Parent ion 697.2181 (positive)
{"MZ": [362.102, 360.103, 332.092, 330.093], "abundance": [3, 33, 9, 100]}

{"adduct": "[2M+Na]+", "formula": "C20H19NO2S", "fragments": "360.103 C20H19NNaO2S+, 330.093 C19H17NNaOS+", "smiles": "c1(CNC(=O)CC2OCCc3ccsc32)ccc2ccccc2c1", "instrument": "Bruker timsTOF Pro 2", "collision_energy": "60 eV", "ccs": "246.6"}
